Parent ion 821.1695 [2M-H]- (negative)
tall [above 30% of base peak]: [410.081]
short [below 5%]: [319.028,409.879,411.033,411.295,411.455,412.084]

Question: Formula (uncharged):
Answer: C20H17N3O5S
Question: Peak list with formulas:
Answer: 410.081 C20H16N3O5S-
Question: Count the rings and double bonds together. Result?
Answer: 14
Question: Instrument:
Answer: Bruker timsTOF Pro 2
Question: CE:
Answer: 20 eV
Question: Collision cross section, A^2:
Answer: 259.0
